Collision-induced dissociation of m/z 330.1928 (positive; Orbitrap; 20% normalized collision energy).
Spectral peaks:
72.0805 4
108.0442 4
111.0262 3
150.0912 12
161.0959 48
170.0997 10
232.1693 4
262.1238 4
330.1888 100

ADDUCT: [M+H]+
NEUTRAL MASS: 329.1852
PRECURSOR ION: C17H24N5O2+
FRAGMENTS: 150.0912 C9H12NO+, 108.0442 C6H6NO+, 72.0805 C4H10N+
FORMULA: C17H23N5O2
RDBE: 9
GROUPS: imide; urea; piperidine; pyrimidine
SMILES: CCc1cnc(N2CCC(N3CC(=O)N(C4CC4)C3=O)CC2)nc1
